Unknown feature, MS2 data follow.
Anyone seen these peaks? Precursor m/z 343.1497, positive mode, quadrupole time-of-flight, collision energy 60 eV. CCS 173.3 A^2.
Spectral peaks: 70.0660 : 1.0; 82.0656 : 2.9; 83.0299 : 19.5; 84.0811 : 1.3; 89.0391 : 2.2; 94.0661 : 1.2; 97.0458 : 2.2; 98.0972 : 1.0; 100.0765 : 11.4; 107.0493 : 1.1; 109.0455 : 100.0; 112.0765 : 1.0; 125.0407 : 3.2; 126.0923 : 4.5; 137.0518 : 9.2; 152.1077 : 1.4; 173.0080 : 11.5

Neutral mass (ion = [M+H]+): 343.1497 - 1.0073 = 342.1424 Da.
Of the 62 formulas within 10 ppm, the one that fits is C16H23FN2O3S (+3.2 ppm, RDBE 6).
Fragment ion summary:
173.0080 C7H6FO2S+, loss of C9H18N2O
126.0923 C7H12NO+, loss of C9H12FNO2S
109.0455 C7H6F+, loss of C9H18N2O3S; fluorobenzyl
100.0765 C5H10NO+, loss of C11H14FNO2S; methylene-morpholinium
Taken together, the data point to Cc1ccc(F)c(S(=O)(=O)N2CCCC2CN2CCOCC2)c1 (C16H23FN2O3S).
